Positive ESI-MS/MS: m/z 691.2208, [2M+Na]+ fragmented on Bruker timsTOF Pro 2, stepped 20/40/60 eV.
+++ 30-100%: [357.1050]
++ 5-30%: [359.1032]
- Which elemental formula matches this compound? C17H19FN2O2S
